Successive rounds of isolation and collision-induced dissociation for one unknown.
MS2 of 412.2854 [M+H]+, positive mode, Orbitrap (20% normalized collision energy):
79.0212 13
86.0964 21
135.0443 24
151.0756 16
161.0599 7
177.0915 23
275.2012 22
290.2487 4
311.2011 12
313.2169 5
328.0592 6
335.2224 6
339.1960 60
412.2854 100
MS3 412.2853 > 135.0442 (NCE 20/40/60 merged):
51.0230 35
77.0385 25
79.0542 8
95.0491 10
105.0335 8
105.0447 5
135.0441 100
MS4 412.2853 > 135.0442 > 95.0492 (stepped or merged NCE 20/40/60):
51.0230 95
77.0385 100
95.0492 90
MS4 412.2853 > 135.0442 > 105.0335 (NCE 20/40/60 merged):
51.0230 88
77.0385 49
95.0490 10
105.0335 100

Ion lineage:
C26H38NO3+ -(C18H31NO)-> C8H7O2+ -(C2O)-> C6H7O+
C26H38NO3+ -(C18H31NO)-> C8H7O2+ -(CH2O)-> C7H5O+
Formula	C26H37NO3
Class	Organoheterocyclic compounds > Benzodioxoles
Smiles	CC(C)CNC(=O)C=CC=CCCCCCCCCC=Cc1ccc2c(c1)OCO2
Name	Brachystamide b
Main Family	Piperaceae
